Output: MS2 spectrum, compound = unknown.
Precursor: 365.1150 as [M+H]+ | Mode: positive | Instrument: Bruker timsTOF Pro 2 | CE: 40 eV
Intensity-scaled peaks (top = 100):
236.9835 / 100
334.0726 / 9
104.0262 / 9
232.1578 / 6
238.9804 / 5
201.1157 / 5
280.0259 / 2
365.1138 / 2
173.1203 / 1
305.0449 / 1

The [M+H]+ assignment implies a neutral mass of 365.1150 - 1.0073 = 364.1077 Da.
A 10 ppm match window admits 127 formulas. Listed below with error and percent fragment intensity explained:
C10H17FN8O4S -0.1 ppm, 96%
C8H19F3N8OS2 +0.5 ppm, 96%
C14H22Cl2N4O3 +2.3 ppm, 96%
C15H19F3N2O3S +2.4 ppm, 96%
Coverage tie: C15H19F3N2O3S and C14H22Cl2N4O3. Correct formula C15H19F3N2O3S, mass error +2.4 ppm, RDBE 6.
So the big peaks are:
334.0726 C14H15F3NO3S+, loss of methylamine (CH5N)
236.9835 C8H4F3O3S+, loss of C7H16N2
232.1578 C14H20N2O+, loss of CF3O2S
104.0262 C7H4O+, loss of C8H16F3N2O2S
Explained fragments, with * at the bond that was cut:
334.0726 *CC1CCCN(C(=O)c2ccc(S(=O)(=O)C(F)(F)F)cc2)C1
236.9835 *C(=O)c1ccc(S(=O)(=O)C(F)(F)F)cc1
232.1578 *c1ccc(C(=O)N2CCCC(CNC)C2)cc1
104.0262 *C(=O)c1ccc(*)cc1
Record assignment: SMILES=CNCC1CCCN(C(=O)c2ccc(S(=O)(=O)C(F)(F)F)cc2)C1; formula=C15H19F3N2O3S
